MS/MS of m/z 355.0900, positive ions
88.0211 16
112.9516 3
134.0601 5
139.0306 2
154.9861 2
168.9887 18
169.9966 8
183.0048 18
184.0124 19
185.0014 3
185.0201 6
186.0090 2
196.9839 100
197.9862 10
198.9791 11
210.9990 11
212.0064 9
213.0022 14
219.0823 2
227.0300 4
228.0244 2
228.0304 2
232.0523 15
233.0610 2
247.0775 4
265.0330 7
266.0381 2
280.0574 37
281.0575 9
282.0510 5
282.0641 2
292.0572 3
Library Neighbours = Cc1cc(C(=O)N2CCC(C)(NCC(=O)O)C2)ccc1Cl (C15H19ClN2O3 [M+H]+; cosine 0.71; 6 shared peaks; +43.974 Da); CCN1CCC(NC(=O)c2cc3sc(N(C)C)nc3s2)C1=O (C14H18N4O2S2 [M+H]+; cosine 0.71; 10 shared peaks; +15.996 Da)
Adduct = [M+H]+
Neutral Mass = 354.0820
Candidate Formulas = C8H15ClF4N6O3 (-0.9 ppm), C14H18N4O3S2 (+2.0 ppm), C13H13F2N6O2P (+6.1 ppm), C12H9F3N8O2 (+7.5 ppm); 128 CHNOPSFCl formulas within 10 ppm
Formula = C14H18N4O3S2
Smiles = c12cc(C(=O)NC3(C(N)=O)CCOCC3)sc1nc(N(C)C)s2
Name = N-(4-carbamoyloxan-4-yl)-2-(dimethylamino)thieno[2,3-d][1,3]thiazole-5-carboxamide
Instrument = Bruker timsTOF Pro 2
Collision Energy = 60 eV
Ccs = 188.6
